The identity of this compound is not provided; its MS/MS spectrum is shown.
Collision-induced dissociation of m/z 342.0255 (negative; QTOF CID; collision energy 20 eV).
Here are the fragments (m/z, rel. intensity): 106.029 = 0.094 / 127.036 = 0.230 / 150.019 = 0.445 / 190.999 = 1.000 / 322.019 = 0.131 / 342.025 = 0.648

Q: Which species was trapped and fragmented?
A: [M-H]-
Q: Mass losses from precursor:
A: FH (hydrogen fluoride) to 322.019
Q: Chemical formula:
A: C14H11F2NO5S
Q: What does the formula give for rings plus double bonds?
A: 9
Q: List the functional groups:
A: carboxylic acid, phenol, aniline nitrogen, sulfonamide, benzene ring, aryl fluoride
Q: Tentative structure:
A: Cc1cc(S(=O)(=O)Nc2ccc(C(=O)O)cc2O)c(F)cc1F
